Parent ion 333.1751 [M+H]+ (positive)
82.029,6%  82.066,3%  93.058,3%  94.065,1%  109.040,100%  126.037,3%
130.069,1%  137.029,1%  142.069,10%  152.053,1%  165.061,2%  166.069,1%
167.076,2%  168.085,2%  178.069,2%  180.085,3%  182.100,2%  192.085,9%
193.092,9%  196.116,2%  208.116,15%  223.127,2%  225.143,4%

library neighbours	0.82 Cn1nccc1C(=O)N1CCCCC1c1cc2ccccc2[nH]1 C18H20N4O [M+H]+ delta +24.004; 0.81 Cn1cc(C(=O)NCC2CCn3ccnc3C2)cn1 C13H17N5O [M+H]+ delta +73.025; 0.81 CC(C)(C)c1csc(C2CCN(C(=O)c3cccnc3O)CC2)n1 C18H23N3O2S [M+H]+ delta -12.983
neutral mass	332.1671
formula	C17H24N4OS
fragments	208.116 C12H18NS+; 142.069 C7H12NS+; 109.040 C5H5N2O+
rdbe	8
smiles	Cc1[nH]ncc1C(=O)N1CCC(c2nc(C(C)(C)C)cs2)CC1
instrument	Bruker timsTOF Pro 2
collision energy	60 eV
ccs	177.3
